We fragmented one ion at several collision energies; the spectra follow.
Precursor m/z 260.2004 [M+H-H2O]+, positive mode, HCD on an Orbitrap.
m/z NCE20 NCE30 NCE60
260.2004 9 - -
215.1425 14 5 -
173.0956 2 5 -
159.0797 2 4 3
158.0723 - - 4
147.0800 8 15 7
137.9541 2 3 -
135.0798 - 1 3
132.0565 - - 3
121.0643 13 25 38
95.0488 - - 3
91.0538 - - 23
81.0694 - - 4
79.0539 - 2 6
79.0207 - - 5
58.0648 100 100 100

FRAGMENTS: 215.1425 C15H19O+, 147.0800 C10H11O+, 121.0643 C8H9O+, 91.0538 C7H7+, 58.0648 C3H8N+
FORMULA: C17H27NO2
CLASS: Benzenoids > Phenol ethers > Anisoles
SMILES: COc1ccc(C(CN(C)C)C2(O)CCCCC2)cc1
NAME: venlafaxine
